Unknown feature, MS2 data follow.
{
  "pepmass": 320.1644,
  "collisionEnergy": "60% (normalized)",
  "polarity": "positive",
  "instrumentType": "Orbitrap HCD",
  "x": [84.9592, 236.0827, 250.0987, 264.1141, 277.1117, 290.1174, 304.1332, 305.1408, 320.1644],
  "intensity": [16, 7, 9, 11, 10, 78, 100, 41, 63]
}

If [M+H]+ is correct, the neutral compound is 320.1644 - 1.0073 = 319.1571 Da.
Mass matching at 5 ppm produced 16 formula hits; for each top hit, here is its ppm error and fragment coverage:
C13H22F5NO2 +0.2 ppm, 90%
C21H21NO2 -0.3 ppm, 90%
C13H25N3O4S +1.7 ppm, 90%
Coverage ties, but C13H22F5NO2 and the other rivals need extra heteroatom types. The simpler C21H21NO2 is right (-0.3 ppm; RDBE 12).
Main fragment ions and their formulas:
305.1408 C20H19NO2+, loss of a methyl radical (CH3)
304.1332 C20H18NO2+, loss of CH4
290.1174 C19H16NO2+, loss of C2H6
Which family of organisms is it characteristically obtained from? Lamiaceae
Result: Neosalvianen | C21H21NO2 | Cc1nc2c(o1)c1c3c(ccc1c1occ(C)c21)C(C)(C)CCC3
Isomers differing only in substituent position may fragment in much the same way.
